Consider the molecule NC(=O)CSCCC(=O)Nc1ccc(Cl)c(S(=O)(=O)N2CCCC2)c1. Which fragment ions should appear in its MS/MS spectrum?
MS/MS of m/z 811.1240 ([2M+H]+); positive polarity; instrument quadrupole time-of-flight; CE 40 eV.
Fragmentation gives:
[118.0320, 183] "C4H8NOS+"
[146.0269, 319] "C5H8NO2S+"
[261.0458, 999] "C10H14ClN2O2S+"
[263.0503, 66]
Ion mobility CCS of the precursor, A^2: 257.4
